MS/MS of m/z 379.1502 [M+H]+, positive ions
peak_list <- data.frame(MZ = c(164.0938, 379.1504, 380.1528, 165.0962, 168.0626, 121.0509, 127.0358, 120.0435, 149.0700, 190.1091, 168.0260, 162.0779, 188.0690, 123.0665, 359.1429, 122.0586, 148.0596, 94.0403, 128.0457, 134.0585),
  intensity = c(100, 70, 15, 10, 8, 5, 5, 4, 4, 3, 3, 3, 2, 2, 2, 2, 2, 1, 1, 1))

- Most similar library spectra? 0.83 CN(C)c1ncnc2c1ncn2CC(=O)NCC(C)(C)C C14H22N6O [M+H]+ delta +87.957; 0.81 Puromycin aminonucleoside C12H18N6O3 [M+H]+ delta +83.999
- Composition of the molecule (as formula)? C17H17F3N6O
- Which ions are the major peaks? 190.1091 C9H12N5+, 168.0260 C8H4F2NO+, 127.0358 C7H5F2+, 121.0509 C5H5N4+, 120.0435 C7H6NO+
- Proposed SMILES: CC(C(=O)Nc1ccccc1C(F)(F)F)n1cnc2c(N(C)C)ncnc21
- Instrument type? Bruker timsTOF Pro 2
- Collision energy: 20/40/60 eV combined
- CCS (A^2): 183.2
